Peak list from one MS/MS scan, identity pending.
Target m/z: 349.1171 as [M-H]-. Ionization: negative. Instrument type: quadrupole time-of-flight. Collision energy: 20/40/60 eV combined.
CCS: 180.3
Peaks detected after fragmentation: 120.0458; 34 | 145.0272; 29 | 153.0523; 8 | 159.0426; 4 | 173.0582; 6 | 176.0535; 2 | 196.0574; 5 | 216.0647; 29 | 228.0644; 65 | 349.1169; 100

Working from [M-H]-: M = 349.1171 + 1.0073 = 350.1244 Da.
87 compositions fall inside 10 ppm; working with C18H17F3N2O2 (+0.5 ppm; RDBE 10).
Candidate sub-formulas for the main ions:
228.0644 C11H9F3NO-, loss of C7H7NO
216.0647 C10H9F3NO-, loss of C8H7NO
196.0574 C10H8F2NO-, loss of C8H8FNO
145.0272 C7H4F3-, loss of C11H12N2O2
120.0458 C7H6NO-, loss of C11H10F3NO
In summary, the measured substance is O=C(CCNC(=O)c1ccccc1)NCc1cccc(C(F)(F)F)c1, of composition C18H17F3N2O2.
